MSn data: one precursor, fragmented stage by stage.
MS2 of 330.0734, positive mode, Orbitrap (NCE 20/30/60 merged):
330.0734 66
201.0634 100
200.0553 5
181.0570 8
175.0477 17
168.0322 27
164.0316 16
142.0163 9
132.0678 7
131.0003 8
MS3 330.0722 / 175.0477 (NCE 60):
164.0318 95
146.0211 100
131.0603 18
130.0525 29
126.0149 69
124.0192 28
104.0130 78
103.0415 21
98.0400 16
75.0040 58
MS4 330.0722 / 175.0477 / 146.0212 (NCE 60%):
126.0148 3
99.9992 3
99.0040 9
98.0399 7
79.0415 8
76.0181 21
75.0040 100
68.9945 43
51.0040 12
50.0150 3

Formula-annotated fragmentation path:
C13H12ClF3N5+, minus C6H6ClN3 gives C7H6F3N2+, minus CH3N gives C6H3F3N+
How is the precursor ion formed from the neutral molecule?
[M+H]+
Give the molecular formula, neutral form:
C13H11ClF3N5
Structure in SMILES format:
FC(F)(F)c1ccnc(N2CC(Nc3ncc(Cl)cn3)C2)c1
